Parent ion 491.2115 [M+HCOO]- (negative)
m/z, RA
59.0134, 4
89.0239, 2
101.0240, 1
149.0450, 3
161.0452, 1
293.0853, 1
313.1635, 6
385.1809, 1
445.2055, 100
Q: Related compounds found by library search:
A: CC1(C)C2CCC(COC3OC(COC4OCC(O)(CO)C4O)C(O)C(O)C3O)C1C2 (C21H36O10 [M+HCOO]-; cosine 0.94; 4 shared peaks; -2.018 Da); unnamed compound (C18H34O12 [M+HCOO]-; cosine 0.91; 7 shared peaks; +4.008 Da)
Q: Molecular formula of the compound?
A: C21H34O10
Q: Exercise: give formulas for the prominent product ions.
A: 445.2055 C21H33O10-, 313.1635 C16H25O6-, 59.0134 C2H3O2-
Q: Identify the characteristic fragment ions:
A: 59.0134 = acetate or sugar cross-ring ion
Q: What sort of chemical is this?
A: Lipids and lipid-like molecules > Prenol lipids > Terpene glycosides
Q: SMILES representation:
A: OC1(CO)COC(OCC2OC(OCC3=CCC4CC3C4(C)C)C(O)C(O)C2O)C1O
Q: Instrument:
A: Orbitrap ID-X
Q: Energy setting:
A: 20% (normalized)
